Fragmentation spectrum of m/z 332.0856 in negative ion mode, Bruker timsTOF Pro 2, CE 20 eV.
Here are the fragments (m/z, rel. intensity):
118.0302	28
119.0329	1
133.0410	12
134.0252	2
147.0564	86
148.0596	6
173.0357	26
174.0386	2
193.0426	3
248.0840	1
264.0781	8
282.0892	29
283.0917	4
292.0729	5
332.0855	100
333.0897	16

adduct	[M-H]-
formula	C16H13F2N3O3
groups	amide; nitrile; benzene ring; pyridine
smiles	Cc1ccn(CC(=O)Nc2ccccc2OC(F)F)c(=O)c1C#N
name	2-(3-cyano-4-methyl-2-oxo-1,2-dihydropyridin-1-yl)-N-[2-(difluoromethoxy)phenyl]acetamide
